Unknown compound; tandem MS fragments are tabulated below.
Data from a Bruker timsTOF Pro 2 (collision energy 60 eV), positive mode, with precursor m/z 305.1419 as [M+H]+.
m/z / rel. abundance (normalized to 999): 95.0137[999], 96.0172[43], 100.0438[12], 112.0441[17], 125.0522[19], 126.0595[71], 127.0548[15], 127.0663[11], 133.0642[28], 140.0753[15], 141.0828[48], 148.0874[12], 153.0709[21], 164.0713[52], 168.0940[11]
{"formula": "C15H17FN4O2", "groups": "amide, aniline nitrogen, piperazine, furan, pyrimidine, aryl fluoride", "smiles": "CCc1ncnc(N2CCN(C(=O)c3ccco3)CC2)c1F"}
